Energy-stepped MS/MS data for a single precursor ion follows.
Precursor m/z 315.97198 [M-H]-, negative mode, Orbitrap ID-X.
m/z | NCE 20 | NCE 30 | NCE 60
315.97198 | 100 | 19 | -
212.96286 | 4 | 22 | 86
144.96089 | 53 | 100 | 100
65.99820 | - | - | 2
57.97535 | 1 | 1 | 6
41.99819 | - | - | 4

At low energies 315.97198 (C11H8Cl2N3O2S-) dominates the spectrum; 144.96089 (C6H3Cl2-) does so at high energies.
{"fragments": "144.96089 C6H3Cl2-", "formula": "C11H9Cl2N3O2S", "smiles": "COCc1nnc(NC(=O)c2c(Cl)cccc2Cl)s1", "name": "2,6-dichloro-N-[5-(methoxymethyl)-1,3,4-thiadiazol-2-yl]benzamide"}
